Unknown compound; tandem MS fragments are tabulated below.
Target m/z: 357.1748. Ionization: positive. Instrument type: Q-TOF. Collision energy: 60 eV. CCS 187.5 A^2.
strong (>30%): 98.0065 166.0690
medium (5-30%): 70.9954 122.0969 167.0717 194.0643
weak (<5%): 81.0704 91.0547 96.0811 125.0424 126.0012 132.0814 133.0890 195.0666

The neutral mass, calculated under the [M+H]+ assumption, is 357.1748 - 1.0073 = 356.1675 Da.
10 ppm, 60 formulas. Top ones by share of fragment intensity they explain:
C13H23F3N4O4 +1.1 ppm, 99%
C19H24N4OS +1.2 ppm, 100%
C9H22F2N10OS +2.4 ppm, 100%
C17H29N2O2PS -3.4 ppm, 100%
Both C19H24N4OS and C9H22F2N10OS account for the product ions equally. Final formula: C19H24N4OS (+1.2 ppm, RDBE 10).
Fragment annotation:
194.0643 C10H12NOS+, loss of C9H13N3
166.0690 C9H12NS+, loss of C10H13N3O
126.0012 C5H4NOS+, loss of C14H21N3
98.0065 C4H4NS+, loss of C15H21N3O
Proposed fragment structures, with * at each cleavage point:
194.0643 *C(=O)c1sc(C2CCCC2)nc1C
166.0690 *c1sc(C2CCCC2)nc1C
126.0012 *C(=O)c1sc(*)nc1C
98.0065 *c1nc(C)c(*)s1
The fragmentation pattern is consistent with Cc1nc(C2CCCC2)sc1C(=O)N1CCN(c2ccccn2)CC1, formula C19H24N4OS.
